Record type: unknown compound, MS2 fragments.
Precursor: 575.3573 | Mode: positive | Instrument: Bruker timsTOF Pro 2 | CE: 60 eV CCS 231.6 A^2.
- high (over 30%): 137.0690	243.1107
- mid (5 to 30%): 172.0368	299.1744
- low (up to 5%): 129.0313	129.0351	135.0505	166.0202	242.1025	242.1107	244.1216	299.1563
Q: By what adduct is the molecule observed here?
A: [2M+Na]+
Q: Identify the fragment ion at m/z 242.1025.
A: C12H15N2NaO2+
Q: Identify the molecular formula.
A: C16H24N2O2
Q: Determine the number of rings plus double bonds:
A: 6
Q: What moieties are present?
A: urea, benzene ring
Q: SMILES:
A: C=CCN(C)C(=O)NCc1ccccc1OC(C)(C)C
